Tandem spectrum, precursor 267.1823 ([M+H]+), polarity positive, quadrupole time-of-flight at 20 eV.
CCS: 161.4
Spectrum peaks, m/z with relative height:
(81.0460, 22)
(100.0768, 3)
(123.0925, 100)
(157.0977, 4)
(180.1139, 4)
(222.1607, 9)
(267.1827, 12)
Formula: C13H22N4O2
Compound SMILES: c1cc(CN2CC(OC)CC2C(N)=O)n(C(C)C)n1
